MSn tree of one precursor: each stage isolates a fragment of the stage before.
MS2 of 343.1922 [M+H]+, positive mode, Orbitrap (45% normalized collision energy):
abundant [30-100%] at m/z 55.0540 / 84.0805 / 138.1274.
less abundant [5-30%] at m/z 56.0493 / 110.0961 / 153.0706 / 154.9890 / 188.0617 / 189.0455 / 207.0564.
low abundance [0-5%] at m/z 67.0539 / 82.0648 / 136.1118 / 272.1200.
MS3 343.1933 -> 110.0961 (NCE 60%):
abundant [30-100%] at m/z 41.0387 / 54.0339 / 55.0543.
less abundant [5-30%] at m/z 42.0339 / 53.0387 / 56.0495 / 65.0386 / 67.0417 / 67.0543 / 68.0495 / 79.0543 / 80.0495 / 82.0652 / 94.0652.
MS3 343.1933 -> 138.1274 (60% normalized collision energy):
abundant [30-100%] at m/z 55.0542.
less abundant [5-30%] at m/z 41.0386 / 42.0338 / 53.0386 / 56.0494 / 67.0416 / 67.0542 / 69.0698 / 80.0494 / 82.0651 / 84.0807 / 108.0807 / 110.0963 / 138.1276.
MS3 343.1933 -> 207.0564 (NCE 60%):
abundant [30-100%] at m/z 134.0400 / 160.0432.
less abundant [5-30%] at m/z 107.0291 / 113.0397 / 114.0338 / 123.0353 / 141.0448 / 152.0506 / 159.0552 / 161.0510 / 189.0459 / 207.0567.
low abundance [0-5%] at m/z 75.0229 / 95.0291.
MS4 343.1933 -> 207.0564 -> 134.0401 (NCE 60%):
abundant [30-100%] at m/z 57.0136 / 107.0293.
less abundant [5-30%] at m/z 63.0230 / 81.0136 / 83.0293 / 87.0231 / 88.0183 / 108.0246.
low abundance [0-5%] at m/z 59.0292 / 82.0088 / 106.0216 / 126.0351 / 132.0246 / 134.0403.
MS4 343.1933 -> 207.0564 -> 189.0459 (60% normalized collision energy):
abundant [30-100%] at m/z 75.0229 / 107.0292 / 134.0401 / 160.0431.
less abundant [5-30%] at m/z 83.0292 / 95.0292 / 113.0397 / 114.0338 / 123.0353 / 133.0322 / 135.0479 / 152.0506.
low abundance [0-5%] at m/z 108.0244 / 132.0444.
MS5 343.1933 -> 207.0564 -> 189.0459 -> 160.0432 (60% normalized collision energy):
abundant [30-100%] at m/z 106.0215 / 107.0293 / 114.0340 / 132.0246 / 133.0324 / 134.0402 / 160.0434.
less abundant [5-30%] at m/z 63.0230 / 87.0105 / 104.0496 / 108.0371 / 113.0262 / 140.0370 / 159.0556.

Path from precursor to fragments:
C19H24FN4O+ -(C12H12FN3O)-> C7H12N+
C19H24FN4O+ -(C10H8FN3O)-> C9H16N+
C19H24FN4O+ -(C6H17FN2)-> C13H7N2O+ -(H2O)-> C13H5N2+
formula	C19H23FN4O
smiles	O=C(NC1CCN(CC2CC2)CC1)c1ccn(-c2ccc(F)cc2)n1
